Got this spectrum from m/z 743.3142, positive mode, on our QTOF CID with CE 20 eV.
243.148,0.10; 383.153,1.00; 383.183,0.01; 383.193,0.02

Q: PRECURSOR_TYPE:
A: [2M+Na]+
Q: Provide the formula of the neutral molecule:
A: C18H24N4O2S
Q: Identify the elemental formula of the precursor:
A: C36H48N8NaO4S2+
Q: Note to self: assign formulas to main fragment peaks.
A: 243.148 C13H20N2NaO+
Q: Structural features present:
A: alcohol, tertiary amine, urea, benzene ring, pyrrolidine, thiazole
Q: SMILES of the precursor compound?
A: n1cc(C)sc1NC(=O)N(C)CC1(O)CCN(Cc2ccccc2)C1
